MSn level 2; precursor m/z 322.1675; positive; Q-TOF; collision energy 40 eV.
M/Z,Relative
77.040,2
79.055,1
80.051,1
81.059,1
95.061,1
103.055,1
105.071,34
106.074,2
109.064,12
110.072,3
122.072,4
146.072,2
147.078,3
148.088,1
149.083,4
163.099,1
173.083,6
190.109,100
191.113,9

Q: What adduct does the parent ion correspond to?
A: [M+H]+
Q: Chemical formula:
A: C18H19N5O
Q: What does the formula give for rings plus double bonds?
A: 12
Q: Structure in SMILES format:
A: n1(-c2ccc(C)nn2)nc(C)cc1NC(=O)Cc1cccc(C)c1
